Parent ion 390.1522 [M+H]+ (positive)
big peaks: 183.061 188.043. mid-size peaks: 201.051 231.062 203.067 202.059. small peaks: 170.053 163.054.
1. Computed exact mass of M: 389.1439
2. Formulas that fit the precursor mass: C11H22F3N7O3S (-2.0 ppm), C21H21F2NO4 (+2.7 ppm), C14H18F3N7O3 (+6.7 ppm), C17H17F2N7O2 (+9.6 ppm); 109 CHNOPSFCl formulas within 10 ppm
3. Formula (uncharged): C21H21F2NO4
4. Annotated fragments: 231.062 C14H9F2O+; 203.067 C13H9F2+; 202.059 C13H8F2+; 201.051 C13H7F2+; 188.043 C12H6F2+; 183.061 C13H8F+; 170.053 C12H7F+
5. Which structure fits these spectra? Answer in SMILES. Cc1cc(F)ccc1-c1ccc(C(=O)N(CC(=O)O)C2CCOCC2)cc1F
6. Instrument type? Bruker timsTOF Pro 2
7. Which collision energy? 60 eV
8. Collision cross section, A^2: 194.9
